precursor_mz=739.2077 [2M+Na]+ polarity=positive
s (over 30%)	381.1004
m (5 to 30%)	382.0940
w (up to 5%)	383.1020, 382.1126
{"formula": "C17H18N4O3S", "instrument": "Bruker timsTOF Pro 2", "collision_energy": "20 eV", "ccs": "264.8"}
